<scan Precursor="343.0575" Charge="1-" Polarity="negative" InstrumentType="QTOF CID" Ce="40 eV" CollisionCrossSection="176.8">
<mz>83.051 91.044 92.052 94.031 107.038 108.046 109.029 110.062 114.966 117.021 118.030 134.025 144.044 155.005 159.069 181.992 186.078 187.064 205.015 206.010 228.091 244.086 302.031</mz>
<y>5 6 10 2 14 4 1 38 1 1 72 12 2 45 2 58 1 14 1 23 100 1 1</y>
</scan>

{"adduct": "[M-H]-", "neutral_mass": "344.0642", "candidate_formulas": "C22H10F2O2 (-0.3 ppm), C14H14F2N2O4S (+1.6 ppm), C9H12F4N6O2S (-9.0 ppm); 118 CHNOPSFCl formulas within 10 ppm", "formula": "C14H14F2N2O4S", "smiles": "C(F)(F)S(=O)(=O)c1ccc(NC(=O)Cc2c(C)noc2C)cc1"}
